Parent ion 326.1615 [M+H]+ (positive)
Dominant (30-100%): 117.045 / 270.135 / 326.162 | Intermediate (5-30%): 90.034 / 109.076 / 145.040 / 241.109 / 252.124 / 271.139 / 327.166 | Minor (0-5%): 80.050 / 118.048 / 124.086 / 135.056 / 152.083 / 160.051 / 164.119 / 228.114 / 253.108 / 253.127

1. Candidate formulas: C17H19N5O2 (+1.1 ppm), C12H20ClN9 (+3.7 ppm), C16H23NO6 (+5.2 ppm); 30 CHNOPSFCl formulas within 10 ppm
2. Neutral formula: C17H19N5O2
3. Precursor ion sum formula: C17H20N5O2+
4. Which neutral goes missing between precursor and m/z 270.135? C3H4O
5. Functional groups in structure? amide; nitrile; pyridine; piperidine
6. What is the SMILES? CCc1nc(C2CCCN(C(=O)c3ccc(C#N)c(C)n3)C2)no1
7. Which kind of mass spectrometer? Bruker timsTOF Pro 2
8. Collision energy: stepped 20/40/60 eV
9. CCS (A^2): 178.3
